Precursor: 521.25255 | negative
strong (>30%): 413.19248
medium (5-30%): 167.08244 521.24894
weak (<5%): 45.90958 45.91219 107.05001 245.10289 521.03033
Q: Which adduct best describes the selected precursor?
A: [M-H]-
Q: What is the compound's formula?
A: C27H34N6O5
Q: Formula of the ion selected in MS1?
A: C27H33N6O5-
Q: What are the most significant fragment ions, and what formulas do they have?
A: 413.19248 C20H25N6O4-; 167.08244 C8H11N2O2-
Q: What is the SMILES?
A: COc1cc2nc(N3CCN(C(=O)OCc4ccccc4)C(C(=O)NC(C)(C)C)C3)nc(N)c2cc1OC
Q: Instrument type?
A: Orbitrap ID-X
Q: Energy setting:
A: 20% (normalized)
